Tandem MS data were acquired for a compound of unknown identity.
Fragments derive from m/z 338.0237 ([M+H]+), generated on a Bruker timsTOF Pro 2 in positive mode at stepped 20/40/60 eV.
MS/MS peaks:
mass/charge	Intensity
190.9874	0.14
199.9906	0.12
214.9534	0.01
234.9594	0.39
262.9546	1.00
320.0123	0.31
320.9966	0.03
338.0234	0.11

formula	C13H11ClF3NO2S
rdbe	7
groups	amide, alcohol, benzene ring, thiophene, trifluoromethyl, aryl chloride
smiles	c1(C(=O)NCCCO)sc2cc(C(F)(F)F)ccc2c1Cl
